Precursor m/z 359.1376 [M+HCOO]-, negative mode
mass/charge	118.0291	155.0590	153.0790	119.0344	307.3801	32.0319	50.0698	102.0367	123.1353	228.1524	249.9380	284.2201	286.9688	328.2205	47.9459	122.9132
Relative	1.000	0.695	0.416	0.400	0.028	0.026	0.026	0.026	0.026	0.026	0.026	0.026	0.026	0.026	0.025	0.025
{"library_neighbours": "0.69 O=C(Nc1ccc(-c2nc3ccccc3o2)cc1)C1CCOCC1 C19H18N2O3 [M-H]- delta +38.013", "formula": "C16H18N4O3", "fragments": "118.0291 C7H4NO-", "smiles": "N#Cc1ccccc1OCc1cn(CC2(O)CCCOC2)nn1", "instrument": "Bruker timsTOF Pro 2", "collision_energy": "60 eV", "ccs": "182.9"}
